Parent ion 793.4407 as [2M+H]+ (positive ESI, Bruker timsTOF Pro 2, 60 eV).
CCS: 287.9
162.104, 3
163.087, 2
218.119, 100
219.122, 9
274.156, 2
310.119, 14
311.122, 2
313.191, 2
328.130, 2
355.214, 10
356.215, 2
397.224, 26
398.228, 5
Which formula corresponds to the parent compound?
C22H28N4O3
Ion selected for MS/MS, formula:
C44H57N8O6+
Fragment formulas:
397.224 C22H29N4O3+, 310.119 C17H16N3O3+, 218.119 C13H16NO2+
Which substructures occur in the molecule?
amide; benzene ring; pyrrolidine
Putative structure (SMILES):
Cc1nnc(C23CCC2CCN3C(=O)c2ccc(C(=O)NCC(C)(C)C)cc2)o1
